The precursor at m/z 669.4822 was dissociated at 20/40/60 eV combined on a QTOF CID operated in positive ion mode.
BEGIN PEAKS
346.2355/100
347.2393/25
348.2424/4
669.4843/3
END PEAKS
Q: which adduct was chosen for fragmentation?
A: [2M+Na]+
Q: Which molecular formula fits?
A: C19H33NO3
Q: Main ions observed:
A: 346.2355 C19H33NNaO3+
